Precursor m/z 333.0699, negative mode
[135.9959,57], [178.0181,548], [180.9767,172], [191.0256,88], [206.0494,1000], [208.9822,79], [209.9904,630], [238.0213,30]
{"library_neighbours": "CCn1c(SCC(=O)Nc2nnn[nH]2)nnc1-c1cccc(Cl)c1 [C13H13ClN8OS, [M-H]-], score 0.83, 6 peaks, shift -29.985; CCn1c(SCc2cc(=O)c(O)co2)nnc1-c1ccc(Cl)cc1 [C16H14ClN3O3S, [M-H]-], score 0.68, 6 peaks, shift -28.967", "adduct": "[M-H]-", "candidate_formulas": "C14H15ClN6S (+1.3 ppm), C12H19N2O5PS (+5.8 ppm), C15H10N8S (+6.8 ppm), C11H21ClFO6P (+7.0 ppm); 98 CHNOPSFCl formulas within 10 ppm", "formula": "C14H15ClN6S", "groups": "thioether; benzene ring; aryl chloride", "smiles": "CCn1c(SCCc2c[nH]nn2)nnc1-c1cccc(Cl)c1", "instrument": "Bruker timsTOF Pro 2", "collision_energy": "60 eV", "ccs": "175.0"}
